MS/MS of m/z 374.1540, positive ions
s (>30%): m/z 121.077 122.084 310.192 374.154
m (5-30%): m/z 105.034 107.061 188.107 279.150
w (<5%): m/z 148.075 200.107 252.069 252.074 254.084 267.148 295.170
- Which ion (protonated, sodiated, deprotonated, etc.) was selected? [M+H]+
- So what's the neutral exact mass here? 373.1460
- Candidate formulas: C12H29ClN5O2PS (-0.2 ppm), C19H20F5NO (+0.6 ppm), C19H23N3O3S (+1.9 ppm), C22H19F4N (+3.6 ppm); 87 CHNOPSFCl formulas within 10 ppm
- Formula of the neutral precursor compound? C19H23N3O3S
- Which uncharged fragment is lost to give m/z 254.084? C7H8N2
- Structure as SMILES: CN(Cc1ccncc1)S(=O)(=O)C1CCCN(C(=O)c2ccccc2)C1
- Instrument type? Bruker timsTOF Pro 2
- Which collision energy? 20 eV
- CCS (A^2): 181.8
